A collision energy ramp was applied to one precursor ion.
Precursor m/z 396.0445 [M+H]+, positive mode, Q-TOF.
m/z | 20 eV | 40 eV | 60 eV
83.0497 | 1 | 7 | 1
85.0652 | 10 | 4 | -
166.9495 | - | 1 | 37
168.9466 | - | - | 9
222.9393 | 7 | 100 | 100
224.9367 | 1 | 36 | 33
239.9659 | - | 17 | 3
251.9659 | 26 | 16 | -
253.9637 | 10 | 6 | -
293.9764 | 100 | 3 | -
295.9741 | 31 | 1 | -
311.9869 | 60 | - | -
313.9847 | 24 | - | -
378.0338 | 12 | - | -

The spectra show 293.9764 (C12H9BrNO3+) as the strongest signal at low energy, with 222.9393 (C9H4BrO2+) taking its place at high energy.
Major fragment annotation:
378.0338 C17H17BrNO4+; 311.9869 C12H11BrNO4+; 293.9764 C12H9BrNO3+; 251.9659 C10H7BrNO2+; 239.9659 C9H7BrNO2+; 222.9393 C9H4BrO2+; 166.9495 C7H4Br+; 85.0652 C5H9O+
Molecular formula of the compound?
C17H18BrNO5
Resolved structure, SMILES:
O=C(O)CCN(C(=O)c1cc2cccc(Br)c2o1)C1CCOCC1
